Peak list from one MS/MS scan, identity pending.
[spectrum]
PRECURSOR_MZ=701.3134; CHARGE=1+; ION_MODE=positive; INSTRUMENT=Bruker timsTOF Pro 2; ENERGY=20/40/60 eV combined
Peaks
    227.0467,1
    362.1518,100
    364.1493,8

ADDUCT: [2M+Na]+
FORMULA: C16H25N3O3S
RDBE: 6
GROUPS: sulfonamide; urea; benzene ring; piperidine
SMILES: N(CCc1ccccc1C)C(=O)NC1CCCN(S(C)(=O)=O)C1
